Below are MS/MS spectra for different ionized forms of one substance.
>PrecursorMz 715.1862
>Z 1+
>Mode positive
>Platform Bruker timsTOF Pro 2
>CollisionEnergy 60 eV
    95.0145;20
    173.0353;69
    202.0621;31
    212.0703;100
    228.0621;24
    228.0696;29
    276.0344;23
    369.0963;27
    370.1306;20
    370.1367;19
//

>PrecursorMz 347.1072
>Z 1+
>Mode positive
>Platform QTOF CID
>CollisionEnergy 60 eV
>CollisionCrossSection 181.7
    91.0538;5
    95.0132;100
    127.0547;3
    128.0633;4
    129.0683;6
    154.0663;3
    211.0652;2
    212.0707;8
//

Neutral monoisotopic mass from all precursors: 346.0985 from 715.1862 as [2M+Na]+, 346.0999 from 347.1072 as [M+H]+.
FORMULA	C17H18N2O4S
FRAGMENTS	from the [2M+Na]+ precursor, 212.0703 C13H10NO2+
SMILES	O=C(c1ccco1)N1CCc2cc(S(=O)(=O)N3CCCC3)ccc21
